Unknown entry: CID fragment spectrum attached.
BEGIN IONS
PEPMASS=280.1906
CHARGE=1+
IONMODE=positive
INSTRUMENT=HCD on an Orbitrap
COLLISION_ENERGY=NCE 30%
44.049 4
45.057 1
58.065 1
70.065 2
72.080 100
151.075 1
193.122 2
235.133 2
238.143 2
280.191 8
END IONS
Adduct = [M+H]+
Precursor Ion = C16H26NO3+
Formula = C16H25NO3
Class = Prenol lipids / Monoterpenoids
Groups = ester, tertiary amine, benzene ring
Smiles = O(C(C)=O)c1cc(C(C)C)c(OCCN(C)C)cc1C
Name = Moxisylyte
